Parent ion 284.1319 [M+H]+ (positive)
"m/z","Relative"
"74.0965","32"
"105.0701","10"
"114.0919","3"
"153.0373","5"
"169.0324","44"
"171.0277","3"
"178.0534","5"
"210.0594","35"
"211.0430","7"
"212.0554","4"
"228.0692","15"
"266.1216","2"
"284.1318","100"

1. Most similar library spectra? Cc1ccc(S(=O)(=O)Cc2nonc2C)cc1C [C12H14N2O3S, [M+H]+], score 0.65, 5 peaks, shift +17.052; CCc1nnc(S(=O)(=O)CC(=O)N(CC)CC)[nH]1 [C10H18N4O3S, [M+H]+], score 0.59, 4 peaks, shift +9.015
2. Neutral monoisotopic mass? 283.1242
3. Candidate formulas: C14H21NO3S (+1.4 ppm), C12H23F2NS2 (+2.2 ppm), C9H22ClN5OS (+4.5 ppm), C11H19F2NO5 (+5.3 ppm), C10H20F2N3O2P (-5.3 ppm); 19 CHNOPSFCl formulas within 10 ppm
4. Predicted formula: C14H21NO3S
5. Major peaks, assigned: 210.0594 C10H12NO2S+; 169.0324 C8H9O2S+; 74.0965 C4H12N+
6. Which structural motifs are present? amide; sulfone; benzene ring
7. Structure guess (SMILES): Cc1ccc(S(=O)(=O)CC(=O)NCC(C)C)cc1C
8. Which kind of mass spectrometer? Bruker timsTOF Pro 2
9. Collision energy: 20 eV
10. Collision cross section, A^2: 168.4
